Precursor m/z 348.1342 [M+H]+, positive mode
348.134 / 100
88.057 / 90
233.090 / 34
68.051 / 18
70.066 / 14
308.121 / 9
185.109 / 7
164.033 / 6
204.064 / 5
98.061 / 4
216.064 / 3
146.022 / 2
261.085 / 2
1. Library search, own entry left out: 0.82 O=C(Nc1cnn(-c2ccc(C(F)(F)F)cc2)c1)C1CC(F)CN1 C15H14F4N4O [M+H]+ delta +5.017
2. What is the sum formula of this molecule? C15H17F4N3O2
3. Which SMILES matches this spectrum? O=C(C1CC(F)CN1)N1CCC(Oc2ccc(C(F)(F)F)cn2)C1
4. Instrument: Bruker timsTOF Pro 2
5. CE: 20/40/60 eV combined
6. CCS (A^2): 181.4
